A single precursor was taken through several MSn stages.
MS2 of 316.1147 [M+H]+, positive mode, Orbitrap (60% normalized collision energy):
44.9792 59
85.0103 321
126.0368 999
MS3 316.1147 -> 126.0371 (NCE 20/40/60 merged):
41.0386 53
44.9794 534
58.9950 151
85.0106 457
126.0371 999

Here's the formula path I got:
C13H22N3O2S2+ -(C7H14N2O2S)-> C6H8NS+
{"formula": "C13H21N3O2S2", "smiles": "C(c1sc(C)nc1C)N1CCN(S(=O)(=O)C2CC2)CC1"}
